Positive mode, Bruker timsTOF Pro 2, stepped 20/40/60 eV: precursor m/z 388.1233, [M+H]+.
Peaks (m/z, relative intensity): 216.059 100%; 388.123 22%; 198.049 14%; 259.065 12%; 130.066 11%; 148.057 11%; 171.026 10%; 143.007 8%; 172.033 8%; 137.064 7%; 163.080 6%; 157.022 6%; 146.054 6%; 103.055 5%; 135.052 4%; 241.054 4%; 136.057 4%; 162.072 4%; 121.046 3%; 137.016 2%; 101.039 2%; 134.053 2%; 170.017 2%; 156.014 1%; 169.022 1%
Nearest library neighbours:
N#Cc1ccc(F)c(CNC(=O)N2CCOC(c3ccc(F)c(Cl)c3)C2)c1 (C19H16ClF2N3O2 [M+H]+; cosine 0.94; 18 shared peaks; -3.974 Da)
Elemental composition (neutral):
C20H19ClFN3O2
Fragment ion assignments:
259.065 C11H13ClFN2O2+; 216.059 C10H12ClFNO+; 198.049 C10H10ClFN+; 148.057 C9H7FN+; 143.007 C7H5ClF+
Which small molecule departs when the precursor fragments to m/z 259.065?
C9H7N
Please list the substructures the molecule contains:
nitrile, urea, benzene ring, morpholine, aryl fluoride, aryl chloride
Top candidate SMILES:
CC(NC(=O)N1CCOC(c2ccc(F)c(Cl)c2)C1)c1cccc(C#N)c1
